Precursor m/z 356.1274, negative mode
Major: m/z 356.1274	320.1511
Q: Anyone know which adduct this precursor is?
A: [M+Cl]-
Q: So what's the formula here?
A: C18H19N5O
Q: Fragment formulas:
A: 320.1511 C18H18N5O-
Q: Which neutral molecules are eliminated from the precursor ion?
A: ClH (hydrogen chloride) to 320.1511
Q: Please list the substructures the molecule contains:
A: amide; nitrile; benzene ring; piperidine; pyrimidine
Q: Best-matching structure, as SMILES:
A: N#Cc1ccc(C(=O)NCC2CCN(c3ncccn3)CC2)cc1
Q: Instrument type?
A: Orbitrap ID-X
Q: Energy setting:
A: NCE 15
